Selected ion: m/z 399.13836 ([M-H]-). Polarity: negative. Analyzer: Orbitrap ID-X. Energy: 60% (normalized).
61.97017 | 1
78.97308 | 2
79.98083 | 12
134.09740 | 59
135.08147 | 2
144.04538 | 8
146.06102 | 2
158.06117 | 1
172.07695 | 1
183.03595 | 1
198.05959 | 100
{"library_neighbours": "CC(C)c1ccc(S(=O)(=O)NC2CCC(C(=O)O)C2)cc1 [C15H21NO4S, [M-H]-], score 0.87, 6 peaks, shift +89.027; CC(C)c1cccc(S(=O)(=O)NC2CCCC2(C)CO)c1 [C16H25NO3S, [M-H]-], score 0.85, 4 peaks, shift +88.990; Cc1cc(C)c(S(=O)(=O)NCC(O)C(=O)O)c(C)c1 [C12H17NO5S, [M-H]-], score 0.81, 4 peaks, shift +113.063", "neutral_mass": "400.1457", "candidate_formulas": "C21H24N2O4S (-0.1 ppm), C24H20F4O (+1.5 ppm), C15H25N6O3PS (+2.5 ppm), C24H23F3S (-4.0 ppm); 78 CHNOPSFCl formulas within 5 ppm", "formula": "C21H24N2O4S", "precursor_ion": "C21H23N2O4S-", "rdbe": "11", "smiles": "O=C1Nc2ccccc2CC1CCC(=O)NS(=O)(=O)c1cccc(C(C)C)c1"}
